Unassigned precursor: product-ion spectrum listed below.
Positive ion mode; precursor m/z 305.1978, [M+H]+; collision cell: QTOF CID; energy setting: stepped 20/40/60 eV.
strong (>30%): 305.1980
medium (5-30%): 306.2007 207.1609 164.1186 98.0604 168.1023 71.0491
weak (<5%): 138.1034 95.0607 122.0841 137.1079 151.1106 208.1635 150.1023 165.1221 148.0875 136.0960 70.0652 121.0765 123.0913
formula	C16H24N4O2
groups	amide; aniline nitrogen; piperazine; pyrimidine
smiles	C1CCOC1C(=O)N1CCN(c2ccnc(C(C)C)n2)CC1
